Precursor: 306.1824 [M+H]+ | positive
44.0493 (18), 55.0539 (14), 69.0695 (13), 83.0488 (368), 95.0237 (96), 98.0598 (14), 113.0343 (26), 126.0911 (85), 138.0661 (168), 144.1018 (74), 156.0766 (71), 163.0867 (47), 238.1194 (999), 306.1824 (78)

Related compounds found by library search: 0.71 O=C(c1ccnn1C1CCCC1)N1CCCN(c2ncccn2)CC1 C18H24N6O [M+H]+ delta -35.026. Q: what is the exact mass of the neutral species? 305.1739. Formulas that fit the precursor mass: C13H24FN3O4 (+0.1 ppm), C14H28NO4P (-1.5 ppm), C16H23N3O3 (+3.9 ppm); 7 CHNOPSFCl formulas within 5 ppm. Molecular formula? C16H23N3O3. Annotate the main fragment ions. 238.1194 C11H16N3O3+, 138.0661 C6H8N3O+, 83.0488 C5H7O+. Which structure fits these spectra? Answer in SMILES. O=C(c1ccnn1C1CCCC1)N1CCOCC12CCOC2. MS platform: Orbitrap ID-X. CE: NCE 30.
